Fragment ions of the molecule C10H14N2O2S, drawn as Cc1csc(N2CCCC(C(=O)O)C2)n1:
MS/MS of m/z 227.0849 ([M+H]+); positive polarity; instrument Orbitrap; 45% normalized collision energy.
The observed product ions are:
42.0339(131);53.0387(126);67.0542(336);73.0107(42)
88.0216(33);94.0653(328);95.0493(29);100.0217(62)
113.0295(43);115.0327(36);116.0166(999);127.0326(201)
139.0327(37);141.0484(170);153.0483(706);164.0532(35)
181.0798(542);191.0642(331);209.0748(566);227.0854(87)
